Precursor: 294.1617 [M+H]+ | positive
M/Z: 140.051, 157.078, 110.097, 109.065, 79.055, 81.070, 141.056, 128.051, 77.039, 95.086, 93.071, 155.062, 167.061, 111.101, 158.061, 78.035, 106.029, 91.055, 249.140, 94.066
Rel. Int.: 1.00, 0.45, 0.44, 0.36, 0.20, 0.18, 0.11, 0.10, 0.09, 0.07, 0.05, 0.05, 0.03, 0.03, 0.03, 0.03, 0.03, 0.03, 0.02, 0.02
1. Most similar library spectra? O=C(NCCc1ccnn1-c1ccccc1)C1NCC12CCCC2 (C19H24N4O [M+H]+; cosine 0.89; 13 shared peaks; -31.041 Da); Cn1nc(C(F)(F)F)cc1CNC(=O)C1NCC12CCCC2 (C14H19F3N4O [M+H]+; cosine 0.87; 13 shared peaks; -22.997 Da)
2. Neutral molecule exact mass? 293.1540
3. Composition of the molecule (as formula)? C15H20FN3O2
4. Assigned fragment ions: 157.078 C7H10FN2O+; 140.051 C7H7FNO+; 110.097 C7H12N+; 109.065 C7H9O+; 79.055 C6H7+
5. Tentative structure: COc1ccnc(CNC(=O)C2NCC23CCCC3)c1F
6. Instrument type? Bruker timsTOF Pro 2
7. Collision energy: 40 eV
8. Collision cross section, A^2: 249.9
